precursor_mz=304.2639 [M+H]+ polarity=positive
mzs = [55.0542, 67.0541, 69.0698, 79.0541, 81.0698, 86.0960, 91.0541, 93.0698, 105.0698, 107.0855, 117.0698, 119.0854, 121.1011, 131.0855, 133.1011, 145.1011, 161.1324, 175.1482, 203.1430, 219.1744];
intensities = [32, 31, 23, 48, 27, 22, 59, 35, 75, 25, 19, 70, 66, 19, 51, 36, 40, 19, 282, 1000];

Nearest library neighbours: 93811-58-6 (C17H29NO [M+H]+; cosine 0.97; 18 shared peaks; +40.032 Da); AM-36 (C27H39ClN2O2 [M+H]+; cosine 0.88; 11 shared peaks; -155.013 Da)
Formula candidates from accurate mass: C20H33NO (+1.3 ppm), C17H34FNO2 (-2.4 ppm)
So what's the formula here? C20H33NO
Write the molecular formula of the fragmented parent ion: C20H34NO+
Annotated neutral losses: C5H11N (piperidine) to 219.1744
Substructure-indicative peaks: 91.0541 = benzyl/tropylium
Rings/DBs: 5
Top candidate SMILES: CC(C)(C)c1cc(CN2CCCCC2)cc(C(C)(C)C)c1O
MS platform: Orbitrap ID-X, MSn scans merged into one pseudo-MS2
Energy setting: stepped or merged NCE 20/30/40/60
